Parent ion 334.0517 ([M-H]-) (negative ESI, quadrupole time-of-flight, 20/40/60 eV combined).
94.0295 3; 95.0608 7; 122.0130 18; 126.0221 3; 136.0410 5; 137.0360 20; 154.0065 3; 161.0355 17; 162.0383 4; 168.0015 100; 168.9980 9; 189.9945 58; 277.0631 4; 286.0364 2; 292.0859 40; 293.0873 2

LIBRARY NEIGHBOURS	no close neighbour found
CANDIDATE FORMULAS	C11H14FN3O6S (+0.7 ppm), C8H19Cl2N5O3S (+1.2 ppm), C14H11ClFN5O2 (+1.3 ppm), C12H16ClFN3O3P (-3.6 ppm), C9H20Cl2N3O4P (+6.4 ppm); 91 CHNOPSFCl formulas within 10 ppm
FORMULA	C14H11ClFN5O2
SMILES	C(C#C)C(NC(=O)c1cn(-c2cccc(Cl)c2F)nn1)C(N)=O
